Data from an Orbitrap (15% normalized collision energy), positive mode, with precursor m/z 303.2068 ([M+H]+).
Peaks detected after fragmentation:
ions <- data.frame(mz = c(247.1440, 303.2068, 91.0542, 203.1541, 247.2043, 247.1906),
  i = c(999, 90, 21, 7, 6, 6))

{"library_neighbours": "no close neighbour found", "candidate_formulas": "C18H26N2O2 (+0.3 ppm), C8H24F2N8O2 (+1.6 ppm), C11H26N8S (-2.0 ppm), C15H27FN2O3 (-3.5 ppm); 6 CHNOPSFCl formulas within 5 ppm", "formula": "C18H26N2O2", "smiles": "CC(C)(C)OC(=O)N1CCCC12CN(Cc1ccccc1)C2"}
